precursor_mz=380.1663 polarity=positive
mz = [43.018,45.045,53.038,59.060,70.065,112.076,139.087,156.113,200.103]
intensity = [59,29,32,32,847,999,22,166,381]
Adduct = [M+H]+
Neutral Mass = 379.1591
Candidate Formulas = C14H25N3O9 (-0.1 ppm), C19H21N7S (+2.9 ppm), C15H21N7O5 (-3.7 ppm), C14H27FN5O2PS (-4.5 ppm); 43 CHNOPSFCl formulas within 5 ppm
Formula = C14H25N3O9
Class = Organooxygen compounds / Carbohydrates and carbohydrate conjugates
Smiles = CC1OC(OC2C(O)C(O)C(O)C(O)C2O)C(N)CC1N=C(N)C(=O)O
Name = Kasuminl
Reported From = Streptomyces kasugaensis, Streptomyces celluloflavus
Instrument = Orbitrap ID-X
Collision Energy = NCE 15/20/60 merged
